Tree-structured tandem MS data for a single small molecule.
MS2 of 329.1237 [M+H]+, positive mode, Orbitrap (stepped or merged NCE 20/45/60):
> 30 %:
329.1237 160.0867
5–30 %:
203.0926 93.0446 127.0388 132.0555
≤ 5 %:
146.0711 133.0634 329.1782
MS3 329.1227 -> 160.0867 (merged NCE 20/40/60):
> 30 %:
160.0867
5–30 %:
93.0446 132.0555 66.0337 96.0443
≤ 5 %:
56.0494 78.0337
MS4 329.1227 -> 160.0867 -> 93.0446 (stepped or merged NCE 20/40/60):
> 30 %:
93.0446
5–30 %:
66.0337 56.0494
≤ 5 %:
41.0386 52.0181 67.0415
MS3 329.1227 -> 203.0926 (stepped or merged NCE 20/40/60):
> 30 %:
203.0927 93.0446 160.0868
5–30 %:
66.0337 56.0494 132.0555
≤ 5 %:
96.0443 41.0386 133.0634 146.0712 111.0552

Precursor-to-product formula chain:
C16H17N4O4+ -(C7H7NO4)-> C9H10N3+
C16H17N4O4+ -(C6H6O3)-> C10H11N4O+
- What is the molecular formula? C16H16N4O4
- Assigned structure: COc1coc(C(=O)NCCCc2nnc3ccccn23)cc1=O
